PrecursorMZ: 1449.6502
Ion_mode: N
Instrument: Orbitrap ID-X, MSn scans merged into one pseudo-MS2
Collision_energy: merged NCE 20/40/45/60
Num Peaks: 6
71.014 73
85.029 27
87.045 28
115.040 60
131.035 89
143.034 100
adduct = [M-H]-
neutral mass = 1450.6616
formula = C68H106O33
precursor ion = C68H105O33-
fragments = 143.034 C6H7O4-, 131.035 C5H7O4-, 115.040 C5H7O3-, 87.045 C4H7O2-, 85.029 C4H5O2-, 71.014 C3H3O2-
class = Terpene glycosides
smiles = CC=C(C)C(=O)OC1C(OC(C)=O)C23C(O)OC4(CCC5C6(C)CCC(OC7OC(C(=O)O)C(O)C(OC8OC(CO)C(O)C(O)C8OC8OC(C)C(O)C(O)C8OC8OCC(O)C(O)C8O)C7OC7OC(CO)C(O)C(O)C7O)C(C)(C)C6CCC5(C)C4(C)CC2OC(C)=O)C3CC1(C)C
